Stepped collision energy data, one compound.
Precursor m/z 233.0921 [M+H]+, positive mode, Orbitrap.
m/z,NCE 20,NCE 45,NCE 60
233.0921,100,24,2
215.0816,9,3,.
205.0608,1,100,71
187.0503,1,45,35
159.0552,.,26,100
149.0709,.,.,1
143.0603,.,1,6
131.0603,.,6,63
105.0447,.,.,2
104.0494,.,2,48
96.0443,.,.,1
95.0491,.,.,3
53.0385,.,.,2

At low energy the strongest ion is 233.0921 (C12H13N2O3+), but at high energy 159.0552 (C9H7N2O+) outgrows it.
{"fragments": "205.0608 C10H9N2O3+, 187.0503 C10H7N2O2+, 159.0552 C9H7N2O+, 131.0603 C8H7N2+", "formula": "C12H12N2O3", "name": "nalidixic acid", "smiles": "CCn1cc(C(=O)O)c(=O)c2ccc(C)nc21"}
